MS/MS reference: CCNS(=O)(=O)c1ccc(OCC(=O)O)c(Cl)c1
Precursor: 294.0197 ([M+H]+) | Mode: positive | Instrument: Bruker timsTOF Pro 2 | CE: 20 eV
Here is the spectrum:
138.995 | 20 C7H4ClO+
142.990 | 132
185.001 | 185 C8H6ClO3+
200.995 | 202
213.006 | 260
248.962 | 1000 C8H6ClO5S+
CCS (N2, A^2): 164.5
